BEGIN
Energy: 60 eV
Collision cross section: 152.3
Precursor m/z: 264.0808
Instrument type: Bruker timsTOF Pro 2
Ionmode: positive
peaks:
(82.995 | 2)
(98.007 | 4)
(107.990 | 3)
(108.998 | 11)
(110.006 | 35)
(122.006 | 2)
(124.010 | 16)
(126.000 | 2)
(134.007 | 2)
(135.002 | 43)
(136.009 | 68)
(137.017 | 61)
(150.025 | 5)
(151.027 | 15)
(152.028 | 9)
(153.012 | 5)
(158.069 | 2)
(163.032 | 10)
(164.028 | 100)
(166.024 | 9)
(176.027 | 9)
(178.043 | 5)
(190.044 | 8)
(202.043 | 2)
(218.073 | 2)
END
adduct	[M+H]+
fragments	190.044 C9H8N3S+, 176.027 C8H6N3S+, 164.028 C7H6N3S+, 163.032 C8H7N2S+, 152.028 C6H6N3S+, 137.017 C6H5N2S+, 136.009 C6H4N2S+, 135.002 C6H3N2S+
neutral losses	C3H6O2 (C3H6O2 (methyl acetate or propionic acid)) to 190.044; C4H8O2 (C4H8O2) to 176.027
formula	C12H13N3O2S
groups	carboxylic acid, aniline nitrogen, piperidine, thiophene, pyrimidine
name	1-{thieno[3,2-d]pyrimidin-4-yl}piperidine-3-carboxylic acid
smiles	O=C(O)C1CCCN(c2ncnc3ccsc23)C1
